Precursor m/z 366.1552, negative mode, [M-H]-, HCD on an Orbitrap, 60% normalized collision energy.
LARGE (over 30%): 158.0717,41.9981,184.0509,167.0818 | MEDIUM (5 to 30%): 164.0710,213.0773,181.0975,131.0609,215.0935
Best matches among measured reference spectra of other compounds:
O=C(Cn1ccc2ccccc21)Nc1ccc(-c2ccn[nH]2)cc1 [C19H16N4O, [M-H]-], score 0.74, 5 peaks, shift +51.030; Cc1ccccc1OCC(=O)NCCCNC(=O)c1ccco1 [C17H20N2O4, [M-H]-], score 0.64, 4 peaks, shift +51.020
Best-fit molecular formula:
C19H21N5O3
What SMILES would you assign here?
O=C(CN1C(=O)NC2(CCCCC2)C1=O)Nc1cccc(-c2cn[nH]c2)c1
